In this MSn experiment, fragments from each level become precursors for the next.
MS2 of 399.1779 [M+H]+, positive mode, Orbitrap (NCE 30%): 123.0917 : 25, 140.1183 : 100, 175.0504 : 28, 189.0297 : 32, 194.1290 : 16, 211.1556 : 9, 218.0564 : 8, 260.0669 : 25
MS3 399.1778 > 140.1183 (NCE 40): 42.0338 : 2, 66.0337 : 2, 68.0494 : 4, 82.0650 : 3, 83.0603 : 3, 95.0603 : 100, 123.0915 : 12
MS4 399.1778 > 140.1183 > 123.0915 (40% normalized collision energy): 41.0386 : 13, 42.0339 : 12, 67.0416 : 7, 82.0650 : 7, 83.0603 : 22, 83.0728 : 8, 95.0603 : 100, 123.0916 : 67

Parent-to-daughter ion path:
C19H23N6O4+ -(C12H9N3O4)-> C7H14N3+ -(H3N)-> C7H11N2+
Based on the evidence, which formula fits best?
C19H22N6O4
In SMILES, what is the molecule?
Cc1[nH]ncc1CCCNC(=O)CCNC(=O)c1cc2cccc([N+](=O)[O-])c2[nH]1
